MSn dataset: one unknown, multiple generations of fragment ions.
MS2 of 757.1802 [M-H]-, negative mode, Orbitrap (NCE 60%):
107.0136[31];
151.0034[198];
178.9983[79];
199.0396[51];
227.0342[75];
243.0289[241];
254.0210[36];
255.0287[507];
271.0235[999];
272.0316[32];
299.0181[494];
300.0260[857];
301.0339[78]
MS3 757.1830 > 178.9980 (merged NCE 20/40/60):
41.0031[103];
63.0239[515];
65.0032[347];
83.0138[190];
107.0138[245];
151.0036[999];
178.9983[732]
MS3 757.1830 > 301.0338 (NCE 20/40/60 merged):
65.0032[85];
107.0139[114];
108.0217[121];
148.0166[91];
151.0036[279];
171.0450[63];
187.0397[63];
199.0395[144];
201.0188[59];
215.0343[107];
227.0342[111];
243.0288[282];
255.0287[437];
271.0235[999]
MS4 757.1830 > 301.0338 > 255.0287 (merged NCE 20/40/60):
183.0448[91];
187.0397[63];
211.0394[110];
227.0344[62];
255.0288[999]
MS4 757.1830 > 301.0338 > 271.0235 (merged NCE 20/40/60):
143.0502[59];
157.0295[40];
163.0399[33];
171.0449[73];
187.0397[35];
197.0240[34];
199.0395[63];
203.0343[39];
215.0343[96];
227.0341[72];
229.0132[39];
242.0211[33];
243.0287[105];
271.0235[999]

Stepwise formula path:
C32H37O21- -(C17H28O14)-> C15H9O7- -(CH2O2)-> C14H7O5-
C32H37O21- -(C17H28O14)-> C15H9O7- -(CH2O)-> C14H7O6-
FORMULA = C32H38O21
CLASS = Phenylpropanoids and polyketides > Flavonoids > Flavonoid glycosides
SMILES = O=c1c(OC2OC(CO)C(O)C(OC3OC(CO)C(O)C(O)C3OC3OCC(O)C(O)C3O)C2O)c(-c2ccc(O)c(O)c2)oc2cc(O)cc(O)c12
